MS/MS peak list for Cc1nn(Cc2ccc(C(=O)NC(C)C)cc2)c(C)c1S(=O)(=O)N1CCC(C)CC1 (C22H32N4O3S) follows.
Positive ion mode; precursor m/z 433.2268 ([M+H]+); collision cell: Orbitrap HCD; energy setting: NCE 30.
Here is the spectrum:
# big peaks [over 30%]
176.1068
# mid-size peaks [5 to 30%]
91.0540,98.0962,148.1118,212.1182,352.1319,433.2260
# small peaks [up to 5%]
58.0650,213.1020,256.1111
